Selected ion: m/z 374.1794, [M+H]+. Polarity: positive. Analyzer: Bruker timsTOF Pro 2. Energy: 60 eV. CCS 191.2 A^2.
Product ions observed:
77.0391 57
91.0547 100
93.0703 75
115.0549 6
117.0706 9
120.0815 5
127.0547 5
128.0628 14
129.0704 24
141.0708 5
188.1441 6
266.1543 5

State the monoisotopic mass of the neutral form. 373.1712
Which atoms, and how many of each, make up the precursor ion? C21H28NO3S+
Main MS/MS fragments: 188.1441 C13H18N+; 129.0704 C10H9+; 128.0628 C10H8+; 117.0706 C9H9+; 115.0549 C9H7+; 93.0703 C7H9+; 91.0547 C7H7+; 77.0391 C6H5+
Looking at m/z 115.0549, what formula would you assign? C9H7+
The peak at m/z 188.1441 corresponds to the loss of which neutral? C8H10O3S
Key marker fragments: 91.0547 = benzyl/tropylium, 77.0391 = phenyl
Elemental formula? C21H27NO3S
Unsaturation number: 9
Detected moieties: amide; sulfone; benzene ring; pyrrolidine
What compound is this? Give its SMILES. C12(CCS(=O)(=O)CC1)CC2C(=O)N1CC(c2ccccc2)C2(CCC2)C1
Name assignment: 1-{8-phenyl-6-azaspiro[3.4]octane-6-carbonyl}-6lambda6-thiaspiro[2.5]octane-6,6-dione
